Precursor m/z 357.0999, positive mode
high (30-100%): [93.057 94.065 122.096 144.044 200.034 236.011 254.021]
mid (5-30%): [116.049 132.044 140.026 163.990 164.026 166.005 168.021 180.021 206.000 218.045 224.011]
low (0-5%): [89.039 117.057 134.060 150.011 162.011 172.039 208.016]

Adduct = [M+H]+
Formula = C19H17ClN2O3
Precursor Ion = C19H18ClN2O3+
Smiles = CCN(C(=O)c1c(O)c2c(Cl)cccc2n(C)c1=O)c1ccccc1
Name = Laquinimod
Instrument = Orbitrap ID-X
Collision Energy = 60% (normalized)
